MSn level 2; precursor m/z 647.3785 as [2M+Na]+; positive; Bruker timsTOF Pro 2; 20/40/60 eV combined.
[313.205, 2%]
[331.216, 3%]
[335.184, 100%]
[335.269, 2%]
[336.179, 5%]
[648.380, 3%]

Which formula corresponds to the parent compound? C18H24N4O. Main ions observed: 335.184 C18H24N4NaO+.
